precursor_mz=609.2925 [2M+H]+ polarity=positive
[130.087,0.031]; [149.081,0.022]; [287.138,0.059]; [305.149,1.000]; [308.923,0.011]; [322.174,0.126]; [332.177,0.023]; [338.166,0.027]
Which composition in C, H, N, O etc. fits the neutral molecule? C16H20N2O4
Please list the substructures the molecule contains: carboxylic acid; amide; benzene ring
What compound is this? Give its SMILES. CC(=O)Nc1ccc(CC(=O)N(C2CC2)C(C)C(=O)O)cc1
Name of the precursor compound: 2-[N-cyclopropyl-2-(4-acetamidophenyl)acetamido]propanoic acid
Instrument: Bruker timsTOF Pro 2
CE: 20 eV
CCS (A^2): 234.5
